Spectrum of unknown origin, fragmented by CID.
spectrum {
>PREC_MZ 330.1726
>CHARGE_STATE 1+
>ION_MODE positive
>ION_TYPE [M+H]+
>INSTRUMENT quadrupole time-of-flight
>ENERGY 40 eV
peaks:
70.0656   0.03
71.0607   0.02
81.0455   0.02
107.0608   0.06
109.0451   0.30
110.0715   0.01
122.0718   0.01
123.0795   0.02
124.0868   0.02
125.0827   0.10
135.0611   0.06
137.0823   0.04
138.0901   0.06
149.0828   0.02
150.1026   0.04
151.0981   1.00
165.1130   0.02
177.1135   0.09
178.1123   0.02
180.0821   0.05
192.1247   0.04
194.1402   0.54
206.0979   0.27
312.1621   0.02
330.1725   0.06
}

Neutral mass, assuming [M+H]+: 330.1726 - 1.0073 = 329.1653 Da.
Of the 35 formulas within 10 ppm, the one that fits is C17H20FN5O (+0.4 ppm, RDBE 10).
Identify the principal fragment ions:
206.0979 C12H13FNO+, loss of C5H8N4
194.1402 C9H16N5+, loss of C8H5FO
180.0821 C10H11FNO+, loss of C7H10N4
177.1135 C9H13N4+, loss of C8H8FNO
151.0981 C7H11N4+, loss of C10H10FNO
150.1026 C8H12N3+, loss of C9H9FN2O
125.0827 C5H9N4+, loss of C12H12FNO
109.0451 C7H6F+, loss of C10H15N5O; fluorobenzyl
107.0608 C6H7N2+, loss of C11H14FN3O
Rough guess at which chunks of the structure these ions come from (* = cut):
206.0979 *CCN(CC*)C(=O)Cc1ccccc1F
194.1402 *N1CCN(c2cc(NC)ncn2)CC1
177.1135 *CCN(CC*)c1cc(NC)ncn1
125.0827 *N(*)c1cc(NC)ncn1
Output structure CNc1cc(N2CCN(C(=O)Cc3ccccc3F)CC2)ncn1, formula C17H20FN5O.
